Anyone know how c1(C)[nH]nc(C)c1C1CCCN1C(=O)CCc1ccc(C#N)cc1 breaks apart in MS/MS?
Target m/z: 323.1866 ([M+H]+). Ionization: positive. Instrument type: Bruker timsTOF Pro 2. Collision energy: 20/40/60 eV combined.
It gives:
m/z | intensity % | ion
----- | ----- | -----
70.066 | 60 | C4H8N+
97.077 | 5 | C5H9N2+
103.055 | 8 | C8H7+
109.077 | 3 | C6H9N2+
130.066 | 19 | C9H8N+
149.108 | 7 | C9H13N2+
227.118 | 9 | C14H15N2O+
323.188 | 100 | C19H23N4O+
Ion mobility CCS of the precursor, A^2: 169.4
